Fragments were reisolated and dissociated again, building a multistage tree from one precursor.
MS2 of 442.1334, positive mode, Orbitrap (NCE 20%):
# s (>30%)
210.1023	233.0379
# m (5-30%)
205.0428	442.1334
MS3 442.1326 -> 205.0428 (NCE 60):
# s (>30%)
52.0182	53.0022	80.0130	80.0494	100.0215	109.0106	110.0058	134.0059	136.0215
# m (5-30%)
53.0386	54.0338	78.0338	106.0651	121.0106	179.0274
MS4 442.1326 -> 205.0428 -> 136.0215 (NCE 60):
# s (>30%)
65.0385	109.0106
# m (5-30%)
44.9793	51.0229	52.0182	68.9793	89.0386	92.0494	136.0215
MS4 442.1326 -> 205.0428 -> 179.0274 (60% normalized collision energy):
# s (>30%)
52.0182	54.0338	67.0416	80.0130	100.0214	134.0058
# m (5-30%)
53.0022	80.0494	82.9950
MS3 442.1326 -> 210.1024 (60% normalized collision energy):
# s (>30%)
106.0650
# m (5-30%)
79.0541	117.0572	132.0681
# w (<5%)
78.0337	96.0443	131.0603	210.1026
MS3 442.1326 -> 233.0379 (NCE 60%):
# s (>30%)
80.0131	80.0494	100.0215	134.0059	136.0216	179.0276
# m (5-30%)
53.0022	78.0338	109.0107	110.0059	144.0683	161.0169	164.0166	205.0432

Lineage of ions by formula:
C24H20N5O2S+ -(C14H11N3O)-> C10H9N2OS+ -(C2H2)-> C8H7N2OS+
C24H20N5O2S+ -(C11H8N2O2S)-> C13H12N3+
C24H20N5O2S+ -(C13H11N3)-> C11H9N2O2S+
1. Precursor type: [M+H]+
2. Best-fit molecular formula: C24H19N5O2S
3. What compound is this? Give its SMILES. c1(NC(=O)C(C)n2nc(-c3cccs3)ccc2=O)ccccc1-c1cn2ccccc2n1
